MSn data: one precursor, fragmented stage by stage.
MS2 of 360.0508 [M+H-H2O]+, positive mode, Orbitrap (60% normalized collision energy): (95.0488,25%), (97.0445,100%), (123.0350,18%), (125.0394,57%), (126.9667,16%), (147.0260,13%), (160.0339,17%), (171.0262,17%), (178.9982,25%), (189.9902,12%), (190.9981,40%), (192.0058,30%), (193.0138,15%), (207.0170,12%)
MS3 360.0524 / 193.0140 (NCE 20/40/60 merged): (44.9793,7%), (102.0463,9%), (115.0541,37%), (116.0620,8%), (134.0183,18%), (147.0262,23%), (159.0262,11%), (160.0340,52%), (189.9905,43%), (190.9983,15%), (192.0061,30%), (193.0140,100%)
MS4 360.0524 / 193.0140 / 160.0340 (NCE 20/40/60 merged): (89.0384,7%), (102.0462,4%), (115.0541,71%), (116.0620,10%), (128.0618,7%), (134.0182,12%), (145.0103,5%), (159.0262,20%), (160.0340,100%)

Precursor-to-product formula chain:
C18H15FNO2S2+, minus C8H6FNO2 gives C10H9S2+, minus HS gives C10H8S+
Anyone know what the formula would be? C18H16FNO3S2. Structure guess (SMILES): O=C(COc1ccccc1F)NCC(O)c1ccc(-c2cccs2)s1.
